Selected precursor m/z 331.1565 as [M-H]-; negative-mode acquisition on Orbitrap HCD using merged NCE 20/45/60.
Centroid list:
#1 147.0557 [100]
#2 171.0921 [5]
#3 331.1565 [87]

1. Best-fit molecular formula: C20H20N4O
2. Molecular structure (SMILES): Cc1ccc2oc(N3CCC(c4nc5ccccc5[nH]4)CC3)nc2c1
